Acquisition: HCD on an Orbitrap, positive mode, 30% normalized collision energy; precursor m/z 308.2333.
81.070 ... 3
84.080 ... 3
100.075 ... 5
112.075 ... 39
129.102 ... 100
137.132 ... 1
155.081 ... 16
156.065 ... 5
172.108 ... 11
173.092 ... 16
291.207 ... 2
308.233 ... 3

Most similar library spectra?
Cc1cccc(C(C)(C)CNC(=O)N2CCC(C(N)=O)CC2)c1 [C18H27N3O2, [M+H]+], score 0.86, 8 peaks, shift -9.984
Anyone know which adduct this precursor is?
[M+H]+
Possible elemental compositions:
C17H29N3O2 (+0.2 ppm), C10H29N9S (-2.1 ppm), C12H30ClN7 (+2.9 ppm), C14H30FN3O3 (-3.6 ppm)
Elemental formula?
C17H29N3O2
Report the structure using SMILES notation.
C1CC2CCCCC2CC1NC(=O)N1CC(C)C(C(N)=O)C1
